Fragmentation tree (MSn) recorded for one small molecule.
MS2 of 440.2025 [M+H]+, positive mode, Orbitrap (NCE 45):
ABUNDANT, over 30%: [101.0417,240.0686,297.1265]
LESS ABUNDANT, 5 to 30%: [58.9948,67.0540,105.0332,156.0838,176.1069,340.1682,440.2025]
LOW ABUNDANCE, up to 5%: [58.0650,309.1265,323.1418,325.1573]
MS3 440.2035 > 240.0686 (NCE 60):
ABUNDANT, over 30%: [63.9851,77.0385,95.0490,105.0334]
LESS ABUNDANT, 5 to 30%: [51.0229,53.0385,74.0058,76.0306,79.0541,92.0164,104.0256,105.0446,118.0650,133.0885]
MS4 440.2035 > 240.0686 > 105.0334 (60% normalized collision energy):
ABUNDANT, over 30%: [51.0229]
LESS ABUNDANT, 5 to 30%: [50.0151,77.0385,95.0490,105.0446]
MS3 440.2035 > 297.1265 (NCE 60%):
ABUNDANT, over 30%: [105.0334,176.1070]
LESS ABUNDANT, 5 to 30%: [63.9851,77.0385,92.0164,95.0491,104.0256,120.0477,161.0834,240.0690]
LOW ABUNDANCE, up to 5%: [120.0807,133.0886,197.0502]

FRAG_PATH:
C21H34N3O3S2+ -(C10H20N2S)-> C11H14NO3S+ -(C4H9NO2S)-> C7H5O+
C21H34N3O3S2+ -(C7H13NS)-> C14H21N2O3S+
formula: C21H33N3O3S2
smiles: CCN(CC)S(=O)(=O)c1ccc(C(=O)N2CCCN(C3CCSCC3)CC2)cc1
